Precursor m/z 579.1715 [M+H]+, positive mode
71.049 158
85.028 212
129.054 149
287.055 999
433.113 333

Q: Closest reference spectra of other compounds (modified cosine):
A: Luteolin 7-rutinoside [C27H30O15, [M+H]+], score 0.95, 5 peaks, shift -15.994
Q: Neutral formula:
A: C27H30O14
Q: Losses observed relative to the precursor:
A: C6H10O4 (an anhydro-deoxyhexose) to 433.113
Q: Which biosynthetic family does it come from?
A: Shikimates and Phenylpropanoids / Flavonoids
Q: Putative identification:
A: Kaempferitrin
Q: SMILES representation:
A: CC1OC(Oc2cc(O)c3c(=O)c(OC4OC(C)C(O)C(O)C4O)c(-c4ccc(O)cc4)oc3c2)C(O)C(O)C1O
Q: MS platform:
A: Orbitrap ID-X
Q: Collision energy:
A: 20% (normalized)
